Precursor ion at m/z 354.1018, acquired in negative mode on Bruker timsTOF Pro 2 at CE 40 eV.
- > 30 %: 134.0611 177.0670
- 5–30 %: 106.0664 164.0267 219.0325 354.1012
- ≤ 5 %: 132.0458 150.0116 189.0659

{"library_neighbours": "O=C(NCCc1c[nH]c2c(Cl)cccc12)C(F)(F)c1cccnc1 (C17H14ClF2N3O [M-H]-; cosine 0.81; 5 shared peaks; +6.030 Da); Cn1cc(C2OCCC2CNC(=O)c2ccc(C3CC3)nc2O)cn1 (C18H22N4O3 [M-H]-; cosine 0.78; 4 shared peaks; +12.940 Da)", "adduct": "[M-H]-", "neutral_mass": "355.1088", "formula": "C19H18ClN3O2", "precursor_ion": "C19H17ClN3O2-", "name": "N-[2-(7-chloro-1H-indol-3-yl)ethyl]-6-cyclopropyl-2-oxo-1,2-dihydropyridine-4-carboxamide", "smiles": "O=C(NCCc1c[nH]c2c(Cl)cccc12)c1cc(C2CC2)[nH]c(=O)c1"}
